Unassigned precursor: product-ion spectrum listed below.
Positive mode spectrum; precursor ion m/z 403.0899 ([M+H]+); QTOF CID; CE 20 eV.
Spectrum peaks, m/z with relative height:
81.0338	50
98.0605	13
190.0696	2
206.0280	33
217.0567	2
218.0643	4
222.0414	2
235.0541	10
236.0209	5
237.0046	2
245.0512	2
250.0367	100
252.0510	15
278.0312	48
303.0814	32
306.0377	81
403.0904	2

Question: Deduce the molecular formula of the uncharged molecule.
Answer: C18H18N4O3S2
Question: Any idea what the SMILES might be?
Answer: Cc1nnsc1C(=O)Nc1sc2c(c1C(=O)NCc1ccco1)CCCC2
